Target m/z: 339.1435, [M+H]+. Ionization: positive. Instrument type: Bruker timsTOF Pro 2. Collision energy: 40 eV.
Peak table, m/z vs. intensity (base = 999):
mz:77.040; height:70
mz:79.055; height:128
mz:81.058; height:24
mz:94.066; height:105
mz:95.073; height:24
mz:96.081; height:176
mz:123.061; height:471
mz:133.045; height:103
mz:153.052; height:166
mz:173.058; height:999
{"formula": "C16H17F3N4O", "smiles": "Cc1cccc(C(NC(=O)C2CCc3[nH]nnc3C2)C(F)(F)F)c1"}
